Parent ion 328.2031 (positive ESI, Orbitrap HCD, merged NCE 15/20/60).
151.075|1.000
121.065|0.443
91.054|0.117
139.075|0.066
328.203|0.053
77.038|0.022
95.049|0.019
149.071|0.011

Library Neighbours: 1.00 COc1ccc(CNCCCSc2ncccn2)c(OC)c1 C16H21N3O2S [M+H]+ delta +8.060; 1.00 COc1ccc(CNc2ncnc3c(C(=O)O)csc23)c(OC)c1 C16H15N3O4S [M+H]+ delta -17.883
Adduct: [M+H]+
Formula: C19H25N3O2
Precursor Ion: C19H26N3O2+
Diagnostic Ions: 121.065 = methoxybenzyl; 91.054 = benzyl/tropylium; 77.038 = phenyl
Smiles: COc1ccc(CN2CCN(Cc3ccncc3)CC2)c(OC)c1
